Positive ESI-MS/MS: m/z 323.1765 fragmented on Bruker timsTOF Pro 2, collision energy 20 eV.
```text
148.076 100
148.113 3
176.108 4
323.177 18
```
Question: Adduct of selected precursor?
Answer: [M+H]+
Question: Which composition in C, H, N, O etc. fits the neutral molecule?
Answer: C20H22N2O2
Question: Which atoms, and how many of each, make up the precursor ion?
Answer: C20H23N2O2+
Question: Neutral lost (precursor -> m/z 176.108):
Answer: C9H9NO
Question: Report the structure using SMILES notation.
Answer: O=C(C1NCCOc2ccccc21)N1CC(Cc2ccccc2)C1
